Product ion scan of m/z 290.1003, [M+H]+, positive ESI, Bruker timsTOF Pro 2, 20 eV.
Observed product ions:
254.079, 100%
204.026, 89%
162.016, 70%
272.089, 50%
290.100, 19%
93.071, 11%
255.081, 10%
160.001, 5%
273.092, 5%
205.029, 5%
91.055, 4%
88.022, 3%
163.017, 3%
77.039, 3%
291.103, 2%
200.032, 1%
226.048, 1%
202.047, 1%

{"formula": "C11H19N3O2S2", "groups": "alcohol, thioether", "smiles": "CCNc1nnc(SCC(O)CC2(O)CCC2)s1", "name": "1-(3-{[5-(ethylamino)-1,3,4-thiadiazol-2-yl]sulfanyl}-2-hydroxypropyl)cyclobutan-1-ol"}
